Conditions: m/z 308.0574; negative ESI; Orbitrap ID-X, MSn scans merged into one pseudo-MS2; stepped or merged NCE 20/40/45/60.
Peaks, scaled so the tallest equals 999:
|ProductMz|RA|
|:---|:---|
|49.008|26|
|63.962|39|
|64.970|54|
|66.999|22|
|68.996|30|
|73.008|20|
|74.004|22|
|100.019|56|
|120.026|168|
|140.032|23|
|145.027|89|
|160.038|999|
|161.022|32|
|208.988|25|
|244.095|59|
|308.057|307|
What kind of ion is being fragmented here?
[M-H]-
Q: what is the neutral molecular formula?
C12H14F3NO3S
Resolved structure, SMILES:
O=S(=O)(NCC1CCCO1)c1cccc(C(F)(F)F)c1
